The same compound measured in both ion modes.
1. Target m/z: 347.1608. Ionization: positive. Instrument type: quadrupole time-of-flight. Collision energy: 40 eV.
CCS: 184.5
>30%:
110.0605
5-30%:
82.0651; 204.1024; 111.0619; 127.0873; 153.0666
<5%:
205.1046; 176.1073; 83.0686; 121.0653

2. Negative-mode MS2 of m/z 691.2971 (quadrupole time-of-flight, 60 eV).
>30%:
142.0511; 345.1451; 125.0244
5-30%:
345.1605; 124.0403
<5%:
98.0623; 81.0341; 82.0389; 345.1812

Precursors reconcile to 346.1535 from 347.1608 as [M+H]+, 346.1522 from 691.2971 as [2M-H]-.
Formula	C18H22N2O5
Fragments	from the [M+H]+ precursor, 204.1024 C12H14NO2+, 153.0666 C7H9N2O2+, 127.0873 C6H11N2O+, 110.0605 C6H8NO+, 82.0651 C5H8N+
Smiles	O=C(O)C1CCC1C(=O)NC1CC(=O)N(CCOc2ccccc2)C1
